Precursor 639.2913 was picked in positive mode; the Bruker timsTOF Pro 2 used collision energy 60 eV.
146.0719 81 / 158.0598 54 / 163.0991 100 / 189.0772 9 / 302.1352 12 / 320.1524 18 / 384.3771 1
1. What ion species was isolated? [2M+H]+
2. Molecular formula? C18H17N5O
3. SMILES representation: Cc1ccc2cc(C(=O)NCCc3nnc4ccccn34)[nH]c2c1
4. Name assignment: 6-methyl-N-(2-{[1,2,4]triazolo[4,3-a]pyridin-3-yl}ethyl)-1H-indole-2-carboxamide
